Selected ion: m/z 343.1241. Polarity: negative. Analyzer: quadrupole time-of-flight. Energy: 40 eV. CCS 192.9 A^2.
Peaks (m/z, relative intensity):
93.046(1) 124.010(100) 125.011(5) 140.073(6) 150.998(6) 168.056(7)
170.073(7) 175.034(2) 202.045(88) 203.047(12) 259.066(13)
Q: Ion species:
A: [M-H]-
Q: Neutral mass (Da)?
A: 344.1307
Q: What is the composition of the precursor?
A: C17H19N4O2S-
Q: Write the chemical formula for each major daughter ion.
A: 259.066 C12H11N4OS-, 202.045 C10H8N3S-, 170.073 C10H8N3-, 168.056 C10H6N3-, 150.998 C6H3N2OS-, 140.073 C7H10NO2-, 124.010 C5H4N2S-
Q: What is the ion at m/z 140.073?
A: C7H10NO2-
Q: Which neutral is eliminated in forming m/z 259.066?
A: C5H8O
Q: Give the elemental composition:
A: C17H20N4O2S
Q: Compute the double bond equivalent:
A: 10
Q: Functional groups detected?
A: amide, pyridine
Q: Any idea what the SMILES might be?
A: CCC(C)C(=O)NCC(=O)Nc1ccnc(Sc2ccccn2)c1
